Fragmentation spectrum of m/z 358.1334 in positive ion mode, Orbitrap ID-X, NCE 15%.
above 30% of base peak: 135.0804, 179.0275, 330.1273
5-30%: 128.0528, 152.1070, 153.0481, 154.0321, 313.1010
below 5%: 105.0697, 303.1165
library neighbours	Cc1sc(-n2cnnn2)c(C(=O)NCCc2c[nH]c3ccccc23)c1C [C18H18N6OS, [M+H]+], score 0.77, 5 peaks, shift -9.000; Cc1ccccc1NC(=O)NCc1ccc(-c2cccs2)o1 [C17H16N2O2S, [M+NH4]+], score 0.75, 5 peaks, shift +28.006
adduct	[M+H]+
neutral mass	357.1259
formula	C17H19N5O2S
smiles	COc1ccc(CCNC(=O)c2c(-n3cnnn3)sc(C)c2C)cc1
